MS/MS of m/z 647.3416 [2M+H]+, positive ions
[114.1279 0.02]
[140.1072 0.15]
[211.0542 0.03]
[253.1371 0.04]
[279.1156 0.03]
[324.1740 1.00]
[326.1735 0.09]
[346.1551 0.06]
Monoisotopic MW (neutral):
323.1667
Identify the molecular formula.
C16H25N3O2S
Precursor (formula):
C32H51N6O4S2+
Proposed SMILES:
CCNC(=O)c1cc(NC(=O)N2CCCCCCC2)c(C)s1
Instrument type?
Bruker timsTOF Pro 2
Collision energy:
40 eV
CCS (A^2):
250.5
